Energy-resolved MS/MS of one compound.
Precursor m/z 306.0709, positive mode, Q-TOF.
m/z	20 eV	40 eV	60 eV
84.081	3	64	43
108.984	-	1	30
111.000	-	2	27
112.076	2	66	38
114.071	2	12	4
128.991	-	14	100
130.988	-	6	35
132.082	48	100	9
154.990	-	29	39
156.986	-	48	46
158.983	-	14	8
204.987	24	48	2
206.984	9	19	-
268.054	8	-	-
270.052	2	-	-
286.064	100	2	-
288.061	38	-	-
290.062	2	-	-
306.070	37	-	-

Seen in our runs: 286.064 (C13H14ClFNO3+) tops the low-energy scan, 128.991 (C6H3ClF+) tops the high-energy scan.
ADDUCT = [M+H]+
FORMULA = C13H14ClF2NO3
NAME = 1-[5-chloro-2-(difluoromethoxy)benzoyl]piperidin-4-ol
SMILES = O=C(c1cc(Cl)ccc1OC(F)F)N1CCC(O)CC1
